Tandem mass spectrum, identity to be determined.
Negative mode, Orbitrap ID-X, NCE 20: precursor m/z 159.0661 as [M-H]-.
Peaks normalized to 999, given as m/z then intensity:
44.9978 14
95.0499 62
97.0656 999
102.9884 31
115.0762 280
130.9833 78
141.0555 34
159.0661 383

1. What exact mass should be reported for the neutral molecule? 160.0736
2. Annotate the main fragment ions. 141.0555 C7H9O3-, 115.0762 C6H11O2-, 97.0656 C6H9O-, 95.0499 C6H7O-
3. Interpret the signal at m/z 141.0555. C7H9O3-
4. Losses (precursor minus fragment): H2O (water) to 141.0555; CO2 (carbon dioxide) to 115.0762
5. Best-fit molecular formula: C7H12O4
6. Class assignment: Lipids and lipid-like molecules > Fatty Acyls > Fatty acids and conjugates
7. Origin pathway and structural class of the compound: Fatty acids; Fatty Acids and Conjugates; Dicarboxylic acids
8. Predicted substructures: carboxylic acid
9. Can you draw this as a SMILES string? O=C(O)CCCCCC(=O)O
10. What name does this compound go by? pimelic acid
11. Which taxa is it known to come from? Caenorhabditis elegans
